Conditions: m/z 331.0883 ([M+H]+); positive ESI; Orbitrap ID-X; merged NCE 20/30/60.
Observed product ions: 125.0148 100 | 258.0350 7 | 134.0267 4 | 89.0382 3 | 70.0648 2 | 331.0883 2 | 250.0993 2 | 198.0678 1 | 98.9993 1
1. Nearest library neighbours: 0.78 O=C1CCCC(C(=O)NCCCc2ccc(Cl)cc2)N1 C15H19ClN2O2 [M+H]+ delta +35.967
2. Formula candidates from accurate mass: C10H20FN2O5PS (-1.3 ppm), C14H19ClN2O3S (+1.6 ppm), C10H17F3N4OS2 (+4.3 ppm); 45 CHNOPSFCl formulas within 5 ppm
3. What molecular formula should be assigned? C14H19ClN2O3S
4. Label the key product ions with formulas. 134.0267 C4H8NO2S+, 125.0148 C7H6Cl+, 89.0382 C7H5+
5. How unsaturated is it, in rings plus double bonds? 6
6. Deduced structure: CN(Cc1ccc(Cl)cc1)C(=O)CC1(C)CCS(=O)(=O)N1
